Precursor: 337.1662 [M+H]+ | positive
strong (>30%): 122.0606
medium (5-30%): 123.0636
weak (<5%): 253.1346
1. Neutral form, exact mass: 336.1586
2. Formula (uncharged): C19H20N4O2
3. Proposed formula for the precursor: C19H21N4O2+
4. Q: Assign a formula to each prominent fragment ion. 122.0606 C7H8NO+
5. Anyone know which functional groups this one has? amide; benzene ring
6. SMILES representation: Cc1nnc(C2Cc3ccccc3CN2C(=O)c2ccc(C)n2C)o1
7. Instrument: Bruker timsTOF Pro 2
8. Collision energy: 20 eV
9. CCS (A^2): 178.1
